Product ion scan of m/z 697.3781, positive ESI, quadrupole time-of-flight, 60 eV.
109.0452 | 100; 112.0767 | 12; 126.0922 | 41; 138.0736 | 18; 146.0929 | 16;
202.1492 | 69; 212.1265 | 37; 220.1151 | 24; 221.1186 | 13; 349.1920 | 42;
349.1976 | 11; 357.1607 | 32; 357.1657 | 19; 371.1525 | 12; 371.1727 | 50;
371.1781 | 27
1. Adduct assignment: [2M+H]+
2. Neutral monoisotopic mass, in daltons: 348.1849
3. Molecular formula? C19H25FN2O3
4. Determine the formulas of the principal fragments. 349.1920 C19H26FN2O3+, 126.0922 C7H12NO+, 109.0452 C7H6F+
5. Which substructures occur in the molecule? amide, lactam, benzene ring, piperidine, aryl fluoride
6. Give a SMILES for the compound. CC1(C(=O)N2CCCC(OCc3ccccc3F)C2)CCC(=O)NC1
7. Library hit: 5-[(3S)-3-[(2-fluorophenyl)methoxy]piperidine-1-carbonyl]-5-methylpiperidin-2-one
